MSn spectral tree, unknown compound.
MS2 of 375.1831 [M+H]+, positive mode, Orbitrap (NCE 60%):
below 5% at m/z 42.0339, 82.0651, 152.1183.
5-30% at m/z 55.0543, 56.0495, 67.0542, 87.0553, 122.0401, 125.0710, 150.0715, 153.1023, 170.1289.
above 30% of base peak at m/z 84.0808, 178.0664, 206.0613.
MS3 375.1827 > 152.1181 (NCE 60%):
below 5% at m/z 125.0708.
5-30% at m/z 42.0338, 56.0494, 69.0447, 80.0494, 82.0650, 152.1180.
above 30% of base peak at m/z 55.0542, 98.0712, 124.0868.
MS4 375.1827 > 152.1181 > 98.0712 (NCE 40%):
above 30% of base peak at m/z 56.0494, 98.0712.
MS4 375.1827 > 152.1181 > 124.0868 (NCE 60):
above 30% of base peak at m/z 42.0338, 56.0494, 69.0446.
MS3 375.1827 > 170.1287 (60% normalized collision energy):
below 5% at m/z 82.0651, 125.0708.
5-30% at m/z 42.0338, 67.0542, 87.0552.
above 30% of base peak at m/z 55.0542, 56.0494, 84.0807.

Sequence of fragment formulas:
C19H24FN4O3+ -(C11H10FNO3)-> C8H14N3+ -(C4H6)-> C4H8N3+
C19H24FN4O3+ -(C11H10FNO3)-> C8H14N3+ -(C2H4)-> C6H10N3+
C19H24FN4O3+ -(C11H8FNO2)-> C8H16N3O+
1. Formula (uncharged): C19H23FN4O3
2. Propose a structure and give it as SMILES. O=C(C1CCN(c2ccc(F)cc2)C1=O)N1CCC(N2CCNC2=O)CC1
